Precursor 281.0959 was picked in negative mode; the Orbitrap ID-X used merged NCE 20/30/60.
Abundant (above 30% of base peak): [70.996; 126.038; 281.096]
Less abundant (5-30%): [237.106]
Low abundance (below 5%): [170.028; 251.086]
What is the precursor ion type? [M-H]-
State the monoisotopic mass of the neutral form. 282.1038
Possible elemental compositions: C12H20ClFO4 (-0.8 ppm), C13H18N2O3S (-2.3 ppm), C13H21ClF2S (+4.0 ppm); 15 CHNOPSFCl formulas within 5 ppm
Which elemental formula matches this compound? C13H18N2O3S
Losses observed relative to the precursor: CO2 (carbon dioxide) to 237.106
SMILES: CCc1nc(C)c(C(=O)N2CCC(C)(C(=O)O)C2)s1
